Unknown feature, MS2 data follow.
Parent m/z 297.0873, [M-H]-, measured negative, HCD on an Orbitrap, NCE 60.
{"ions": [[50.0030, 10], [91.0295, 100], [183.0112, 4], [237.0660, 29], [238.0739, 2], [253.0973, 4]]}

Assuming [M-H]-, subtracting the adduct gives 297.0873 + 1.0073 = 298.0946 Da for the neutral.
Filtering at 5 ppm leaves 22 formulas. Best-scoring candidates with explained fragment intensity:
C11H15ClN6O2 +0.3 ppm, 97%
C10H15N6O3P +0.8 ppm, 97%
C9H11FN8O3 +2.6 ppm, 94%
C16H14N2O4 -2.6 ppm, 97%
C9H14N8O2S -4.9 ppm, 97%
Coverage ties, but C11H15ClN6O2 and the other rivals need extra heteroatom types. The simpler C16H14N2O4 is right (-2.6 ppm; RDBE 11).
Key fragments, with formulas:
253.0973 C15H13N2O2-, loss of carbon dioxide (CO2)
237.0660 C14H9N2O2-, loss of C2H4O2
The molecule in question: amlexanox (C16H14N2O4), SMILES CC(C)c1ccc2oc3nc(N)c(C(=O)O)cc3c(=O)c2c1.
